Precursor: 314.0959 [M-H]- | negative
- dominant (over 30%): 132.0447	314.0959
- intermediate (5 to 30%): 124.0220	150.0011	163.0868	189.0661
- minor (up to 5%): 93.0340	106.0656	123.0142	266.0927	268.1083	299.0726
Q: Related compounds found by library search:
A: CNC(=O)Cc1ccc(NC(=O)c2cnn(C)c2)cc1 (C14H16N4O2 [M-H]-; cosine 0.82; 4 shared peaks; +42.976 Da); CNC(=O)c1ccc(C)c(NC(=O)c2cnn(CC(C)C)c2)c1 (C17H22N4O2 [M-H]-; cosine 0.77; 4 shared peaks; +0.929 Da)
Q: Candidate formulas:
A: C13H21ClF3NS (-1.1 ppm), C16H17N3O2S (-3.1 ppm), C10H22ClN3O4S (+3.9 ppm), C13H19Cl2N5 (+4.5 ppm); 24 CHNOPSFCl formulas within 5 ppm
Q: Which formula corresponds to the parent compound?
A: C16H17N3O2S
Q: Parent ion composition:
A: C16H16N3O2S-
Q: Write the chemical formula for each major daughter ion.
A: 189.0661 C10H9N2O2-, 163.0868 C9H11N2O-, 150.0011 C7H4NOS-, 132.0447 C8H6NO-, 124.0220 C6H6NS-
Q: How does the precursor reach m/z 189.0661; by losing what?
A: C6H7NS
Q: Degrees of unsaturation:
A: 10
Q: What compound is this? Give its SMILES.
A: CNC(=O)Cc1ccc(NC(=O)c2cccnc2SC)cc1
Q: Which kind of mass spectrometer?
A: Orbitrap ID-X
Q: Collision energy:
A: NCE 30
